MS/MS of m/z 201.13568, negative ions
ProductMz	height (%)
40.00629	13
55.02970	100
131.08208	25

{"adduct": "[M-H]-", "formula": "C8H18N4O2", "class": "Carboxylic acids and derivatives / Amino acids, peptides, and analogues", "smiles": "CN=C(NC)NCCCC(N)C(=O)O", "name": "Symmetric dimethylarginine", "instrument": "Orbitrap ID-X", "collision_energy": "NCE 60"}
